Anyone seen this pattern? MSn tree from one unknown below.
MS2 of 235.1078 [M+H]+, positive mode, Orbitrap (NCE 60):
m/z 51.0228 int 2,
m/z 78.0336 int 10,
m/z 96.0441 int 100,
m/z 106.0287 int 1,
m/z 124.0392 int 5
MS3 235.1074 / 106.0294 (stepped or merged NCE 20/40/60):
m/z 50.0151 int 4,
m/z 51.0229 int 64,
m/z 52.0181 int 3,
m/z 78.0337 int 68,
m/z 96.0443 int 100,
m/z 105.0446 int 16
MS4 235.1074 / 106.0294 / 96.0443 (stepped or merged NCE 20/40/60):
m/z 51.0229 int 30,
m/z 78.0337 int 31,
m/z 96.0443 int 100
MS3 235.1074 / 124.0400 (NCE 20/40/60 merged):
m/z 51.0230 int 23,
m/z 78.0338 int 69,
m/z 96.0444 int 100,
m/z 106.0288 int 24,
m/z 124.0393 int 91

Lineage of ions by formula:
C12H15N2O3+, minus C6H11NO2 gives C6H4NO+
C12H15N2O3+, minus C6H9NO gives C6H6NO2+
Molecular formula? C12H14N2O3
Output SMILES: O=C(O)C1CCCN(C(=O)c2ccccn2)C1
What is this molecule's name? 1-(pyridine-2-carbonyl)piperidine-3-carboxylic acid
